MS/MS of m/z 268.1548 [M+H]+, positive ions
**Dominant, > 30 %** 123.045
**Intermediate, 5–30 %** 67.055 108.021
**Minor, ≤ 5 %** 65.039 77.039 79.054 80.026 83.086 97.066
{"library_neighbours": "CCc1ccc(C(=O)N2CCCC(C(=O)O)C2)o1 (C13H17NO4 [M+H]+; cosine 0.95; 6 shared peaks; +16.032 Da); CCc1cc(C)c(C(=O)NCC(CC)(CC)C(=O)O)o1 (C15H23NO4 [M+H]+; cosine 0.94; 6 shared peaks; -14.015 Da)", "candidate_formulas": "C7H21N7O2S (-0.8 ppm), C14H21NO4 (+1.7 ppm), C11H22FNO5 (-2.5 ppm), C12H23F2NOS (+2.6 ppm); 11 CHNOPSFCl formulas within 10 ppm", "formula": "C14H21NO4", "smiles": "CCc1ccc(C(=O)NC(C)(C)C(C)(C)C(=O)O)o1", "name": "3-[(5-ethylfuran-2-yl)formamido]-2,2,3-trimethylbutanoic acid", "instrument": "Bruker timsTOF Pro 2", "collision_energy": "60 eV", "ccs": "161.0"}
